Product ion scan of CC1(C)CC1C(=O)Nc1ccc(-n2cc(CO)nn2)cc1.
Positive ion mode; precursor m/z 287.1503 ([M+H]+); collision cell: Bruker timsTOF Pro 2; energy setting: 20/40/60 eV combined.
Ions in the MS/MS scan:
**s (above 30% of base peak)** 97.0651, 145.0766, 241.1341, 287.1511
**m (5-30%)** 69.0703, 91.0543, 116.0495, 117.0580, 118.0653, 128.0498, 143.0612, 144.0690, 171.0569
**w (below 5%)** 79.0545, 101.0382, 223.1200
